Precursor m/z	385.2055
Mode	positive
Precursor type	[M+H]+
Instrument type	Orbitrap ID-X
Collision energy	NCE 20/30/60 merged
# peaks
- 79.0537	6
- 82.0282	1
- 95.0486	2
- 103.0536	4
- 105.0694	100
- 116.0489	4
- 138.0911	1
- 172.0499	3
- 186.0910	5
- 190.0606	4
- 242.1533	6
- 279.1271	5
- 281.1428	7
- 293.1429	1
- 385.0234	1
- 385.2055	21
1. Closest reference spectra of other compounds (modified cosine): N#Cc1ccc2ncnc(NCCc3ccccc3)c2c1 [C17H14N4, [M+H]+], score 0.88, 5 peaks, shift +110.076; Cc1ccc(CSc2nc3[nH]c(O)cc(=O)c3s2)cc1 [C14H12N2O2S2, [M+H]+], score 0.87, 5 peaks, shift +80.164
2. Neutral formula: C21H28N4OS
3. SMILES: Cc1ccc(CN(Cc2cc(=O)n3nc(C(C)C)sc3n2)CC(C)C)cc1
